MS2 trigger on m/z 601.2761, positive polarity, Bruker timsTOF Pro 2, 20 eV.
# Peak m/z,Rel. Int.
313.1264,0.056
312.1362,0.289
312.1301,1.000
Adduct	[2M+Na]+
Formula	C15H19N3O3
Rdbe	8
